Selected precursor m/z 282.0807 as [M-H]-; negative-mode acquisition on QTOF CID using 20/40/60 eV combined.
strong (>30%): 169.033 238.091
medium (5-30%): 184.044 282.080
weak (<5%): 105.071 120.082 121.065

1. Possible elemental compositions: C11H11F2N5O2 (-0.4 ppm), C13H17NO4S (+0.5 ppm), C9H10F5N5 (+8.3 ppm), C11H16F3NO2S (+9.2 ppm); 28 CHNOPSFCl formulas within 10 ppm
2. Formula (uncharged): C13H17NO4S
3. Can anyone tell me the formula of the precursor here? C13H16NO4S-
4. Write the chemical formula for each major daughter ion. 238.091 C12H16NO2S-; 184.044 C8H10NO2S-; 169.033 C8H9O2S-; 105.071 C8H9-
5. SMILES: Cc1ccc(S(=O)(=O)N2CCC(C(=O)O)C2)cc1C
6. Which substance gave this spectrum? 1-(3,4-dimethylbenzenesulfonyl)pyrrolidine-3-carboxylic acid
